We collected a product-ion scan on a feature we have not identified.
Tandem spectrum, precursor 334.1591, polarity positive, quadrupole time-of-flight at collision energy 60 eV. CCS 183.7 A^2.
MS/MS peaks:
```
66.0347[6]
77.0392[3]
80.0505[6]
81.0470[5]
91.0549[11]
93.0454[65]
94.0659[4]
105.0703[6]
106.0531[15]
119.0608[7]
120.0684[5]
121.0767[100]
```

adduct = [M+H]+
formula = C17H23N3O2S
groups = sulfonamide, benzene ring
smiles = CCC(C)c1ccc(S(=O)(=O)NC(C)c2nccnc2C)cc1
